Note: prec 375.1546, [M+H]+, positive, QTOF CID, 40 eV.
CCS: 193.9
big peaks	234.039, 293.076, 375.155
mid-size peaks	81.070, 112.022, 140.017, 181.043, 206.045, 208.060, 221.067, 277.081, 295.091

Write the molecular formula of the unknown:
C20H23FN2O2S
Please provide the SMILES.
Cc1nc(Cc2ccc(F)cc2)sc1C(=O)N1CCOCC12CCCC2
What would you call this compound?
6-{2-[(4-fluorophenyl)methyl]-4-methyl-1,3-thiazole-5-carbonyl}-9-oxa-6-azaspiro[4.5]decane
